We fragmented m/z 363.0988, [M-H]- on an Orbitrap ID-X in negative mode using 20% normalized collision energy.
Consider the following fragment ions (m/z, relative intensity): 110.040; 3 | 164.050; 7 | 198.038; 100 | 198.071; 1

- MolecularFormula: C18H18F2N2O2S
- What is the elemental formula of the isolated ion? C18H17F2N2O2S-
- Elucidated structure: O=C(CCSCCC(=O)Nc1cccc(F)c1)Nc1cccc(F)c1
